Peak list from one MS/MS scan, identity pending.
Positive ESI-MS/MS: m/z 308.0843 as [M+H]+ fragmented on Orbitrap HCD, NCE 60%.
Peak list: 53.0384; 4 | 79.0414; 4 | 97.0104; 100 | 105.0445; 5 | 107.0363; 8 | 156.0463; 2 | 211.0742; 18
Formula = C17H13N3OS
Smiles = c1cc(NCc2cccs2)cc2nc(-c3cccnc3)oc12
Name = 2-(pyridin-3-yl)-N-(thiophen-2-ylmethyl)-1,3-benzoxazol-5-amine
